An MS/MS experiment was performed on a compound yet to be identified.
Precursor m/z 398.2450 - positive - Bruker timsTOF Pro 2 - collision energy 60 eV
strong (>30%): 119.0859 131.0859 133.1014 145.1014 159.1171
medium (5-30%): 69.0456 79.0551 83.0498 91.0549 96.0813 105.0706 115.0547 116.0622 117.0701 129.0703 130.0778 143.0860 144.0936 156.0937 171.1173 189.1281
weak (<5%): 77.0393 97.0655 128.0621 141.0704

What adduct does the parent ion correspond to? [M+H]+
How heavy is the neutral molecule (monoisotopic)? 397.2365
How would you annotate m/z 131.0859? C10H11+
Which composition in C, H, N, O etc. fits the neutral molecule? C23H31N3O3
Calculate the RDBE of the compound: 10
Functional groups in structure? amide, alcohol, benzene ring, imidazole
Best-matching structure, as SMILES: Cc1ccc(C2(C(=O)NC3CC(Cn4ccnc4)CC3O)CCOCC2)cc1C
Name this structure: rac-4-(3,4-dimethylphenyl)-N-[(1R,2R)-2-hydroxy-4-[(1H-imidazol-1-yl)methyl]cyclopentyl]oxane-4-carboxamide
